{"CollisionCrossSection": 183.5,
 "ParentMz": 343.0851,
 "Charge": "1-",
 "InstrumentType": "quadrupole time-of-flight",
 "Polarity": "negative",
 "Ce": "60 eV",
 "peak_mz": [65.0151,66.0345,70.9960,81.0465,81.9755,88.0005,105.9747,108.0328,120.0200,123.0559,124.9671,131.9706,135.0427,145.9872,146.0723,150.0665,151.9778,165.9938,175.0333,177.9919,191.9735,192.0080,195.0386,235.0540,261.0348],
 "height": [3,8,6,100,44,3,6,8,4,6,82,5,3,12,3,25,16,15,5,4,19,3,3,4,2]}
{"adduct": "[M-H]-", "neutral_mass": "344.0919", "precursor_ion": "C14H14F3N4OS-", "fragments": "165.9938 C5H3F3NS-; 151.9778 C4HF3NS-; 150.0665 C7H8N3O-; 145.9872 C5H2F2NS-; 81.9755 C3NS-", "formula": "C14H15F3N4OS", "rdbe": "8", "groups": "amide; piperidine; pyrazole; thiazole; trifluoromethyl", "smiles": "c1(C(F)(F)F)csc(C2CCN(C(=O)c3cc(C)n[nH]3)CC2)n1", "name": "1-(3-methyl-1H-pyrazole-5-carbonyl)-4-[4-(trifluoromethyl)-1,3-thiazol-2-yl]piperidine"}
